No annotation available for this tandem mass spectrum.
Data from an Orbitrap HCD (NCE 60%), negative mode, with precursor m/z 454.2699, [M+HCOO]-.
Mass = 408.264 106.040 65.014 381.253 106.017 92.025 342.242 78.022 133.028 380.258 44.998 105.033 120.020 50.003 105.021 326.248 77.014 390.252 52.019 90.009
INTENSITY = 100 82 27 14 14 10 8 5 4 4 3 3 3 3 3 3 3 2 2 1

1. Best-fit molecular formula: C25H35N3O2
2. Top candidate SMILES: CC1(O)CCC2C(CCC3C2CCC2(C)C(C(=O)Cn4cc(C#N)cn4)CCC32)C1
3. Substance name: Zuranolone
